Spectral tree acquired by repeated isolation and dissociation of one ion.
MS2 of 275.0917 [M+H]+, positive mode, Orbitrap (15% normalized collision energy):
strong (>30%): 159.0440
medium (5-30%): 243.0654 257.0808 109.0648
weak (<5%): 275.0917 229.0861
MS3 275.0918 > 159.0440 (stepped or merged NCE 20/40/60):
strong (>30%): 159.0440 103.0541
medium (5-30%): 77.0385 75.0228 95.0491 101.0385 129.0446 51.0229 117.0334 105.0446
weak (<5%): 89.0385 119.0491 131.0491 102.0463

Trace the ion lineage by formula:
C15H15O5+ -(C5H8O3)-> C10H7O2+
Formula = C15H14O5
Class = Kavalactones
Name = Methysticin
Smiles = COC1=CC(=O)OC(C=Cc2ccc3c(c2)OCO3)C1
Main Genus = Piper
